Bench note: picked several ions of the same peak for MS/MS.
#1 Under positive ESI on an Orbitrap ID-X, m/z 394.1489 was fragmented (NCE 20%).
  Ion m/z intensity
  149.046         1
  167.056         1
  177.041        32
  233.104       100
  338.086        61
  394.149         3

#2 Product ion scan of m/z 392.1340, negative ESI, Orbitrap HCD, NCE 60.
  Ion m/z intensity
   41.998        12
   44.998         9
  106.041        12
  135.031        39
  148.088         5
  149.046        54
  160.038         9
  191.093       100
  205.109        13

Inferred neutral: 393.1416 from 394.1489 as [M+H]+; 393.1413 from 392.1340 as [M-H]-
FORMULA	C18H18F3N5O2
FRAGMENTS	from the [M-H]- precursor, 205.109 C10H13N4O-; 191.093 C9H11N4O-; 149.046 C6H5N4O-; 135.031 C5H3N4O-; 41.998 CNO-
SMILES	CC(C)(C)n1ncc2c(=O)n(CC(=O)Nc3ccccc3C(F)(F)F)cnc21
